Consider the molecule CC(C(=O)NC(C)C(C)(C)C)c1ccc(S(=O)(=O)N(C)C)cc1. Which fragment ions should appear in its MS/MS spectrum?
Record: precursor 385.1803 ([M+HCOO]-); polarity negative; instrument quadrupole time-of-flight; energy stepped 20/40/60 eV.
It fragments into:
#ProductMz;rel. int.
339.176;36
212.076;100
168.025;96
167.017;19
104.063;3
Collision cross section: 191.4
